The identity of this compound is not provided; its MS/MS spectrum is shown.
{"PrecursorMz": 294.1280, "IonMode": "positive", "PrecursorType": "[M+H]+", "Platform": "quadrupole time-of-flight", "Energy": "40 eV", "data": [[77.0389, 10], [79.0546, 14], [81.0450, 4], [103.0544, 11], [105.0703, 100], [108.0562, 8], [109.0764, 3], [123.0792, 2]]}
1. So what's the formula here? C14H19N3O2S
2. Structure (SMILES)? Cc1ccc(C)c(S(=O)(=O)NC(C)Cn2cccn2)c1
